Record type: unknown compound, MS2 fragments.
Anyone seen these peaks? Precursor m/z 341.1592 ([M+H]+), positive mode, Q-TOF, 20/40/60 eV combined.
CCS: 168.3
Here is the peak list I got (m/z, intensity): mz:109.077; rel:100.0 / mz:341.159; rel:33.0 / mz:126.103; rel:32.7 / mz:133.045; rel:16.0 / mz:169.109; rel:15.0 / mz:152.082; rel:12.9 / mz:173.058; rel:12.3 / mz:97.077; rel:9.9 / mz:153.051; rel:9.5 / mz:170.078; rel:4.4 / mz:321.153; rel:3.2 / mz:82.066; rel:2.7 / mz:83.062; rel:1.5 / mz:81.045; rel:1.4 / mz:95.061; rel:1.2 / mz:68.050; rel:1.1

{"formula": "C16H19F3N4O", "groups": "urea, benzene ring, pyrazole, trifluoromethyl", "smiles": "CC(NC(=O)NCCc1ccnn1C)c1ccc(C(F)(F)F)cc1"}
